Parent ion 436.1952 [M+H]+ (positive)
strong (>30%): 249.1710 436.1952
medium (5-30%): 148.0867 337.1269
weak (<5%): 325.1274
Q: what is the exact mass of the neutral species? 435.1882. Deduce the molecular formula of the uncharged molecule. C21H24F3N5O2. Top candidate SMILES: C1CC(C(=O)NCc2nc3c(n2C)CN(C(=O)Nc2ccc(C(F)(F)F)cc2)CC3)C1. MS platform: Orbitrap ID-X. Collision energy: 20% (normalized).
